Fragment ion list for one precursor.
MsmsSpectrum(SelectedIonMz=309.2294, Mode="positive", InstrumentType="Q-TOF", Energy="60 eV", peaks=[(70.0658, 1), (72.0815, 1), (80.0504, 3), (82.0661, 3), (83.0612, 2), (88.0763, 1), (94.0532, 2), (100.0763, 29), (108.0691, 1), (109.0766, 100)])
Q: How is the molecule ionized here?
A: [M+H]+
Q: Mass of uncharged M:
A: 308.2212
Q: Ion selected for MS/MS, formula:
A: C16H29N4O2+
Q: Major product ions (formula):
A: 109.0766 C6H9N2+; 100.0763 C5H10NO+; 82.0661 C5H8N+; 80.0504 C5H6N+
Q: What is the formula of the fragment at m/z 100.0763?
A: C5H10NO+
Q: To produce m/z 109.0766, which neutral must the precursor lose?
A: C10H20N2O2
Q: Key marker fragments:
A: 100.0763 = methylene-morpholinium
Q: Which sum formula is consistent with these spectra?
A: C16H28N4O2
Q: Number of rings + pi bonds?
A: 5
Q: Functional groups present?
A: secondary amine; tertiary amine; morpholine; pyrazole
Q: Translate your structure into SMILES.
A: Cc1cnn(C)c1CNCC1(N2CCOCC2)CCCOC1
